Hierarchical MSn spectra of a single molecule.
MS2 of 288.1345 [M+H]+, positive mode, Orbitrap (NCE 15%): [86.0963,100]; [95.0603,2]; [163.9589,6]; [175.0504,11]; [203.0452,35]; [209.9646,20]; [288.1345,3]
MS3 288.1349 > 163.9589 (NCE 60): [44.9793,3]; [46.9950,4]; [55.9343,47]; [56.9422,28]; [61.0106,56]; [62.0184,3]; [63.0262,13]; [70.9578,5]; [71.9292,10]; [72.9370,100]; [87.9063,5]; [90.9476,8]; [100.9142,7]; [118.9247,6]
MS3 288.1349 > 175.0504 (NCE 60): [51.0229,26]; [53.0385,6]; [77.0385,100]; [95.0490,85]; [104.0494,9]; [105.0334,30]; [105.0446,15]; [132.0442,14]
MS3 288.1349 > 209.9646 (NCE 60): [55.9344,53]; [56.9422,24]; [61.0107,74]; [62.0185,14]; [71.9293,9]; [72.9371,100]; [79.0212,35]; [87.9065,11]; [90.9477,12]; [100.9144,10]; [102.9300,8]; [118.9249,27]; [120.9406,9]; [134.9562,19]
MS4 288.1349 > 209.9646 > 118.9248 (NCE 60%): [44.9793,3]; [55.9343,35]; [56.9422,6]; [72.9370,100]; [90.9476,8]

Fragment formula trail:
C15H18N3O3+ -(C6H11NO)-> C9H7N2O2+
- Based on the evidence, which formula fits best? C15H17N3O3
- Write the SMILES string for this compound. O=C(Cn1c(=O)[nH]c(=O)c2ccccc21)N1CCCCC1
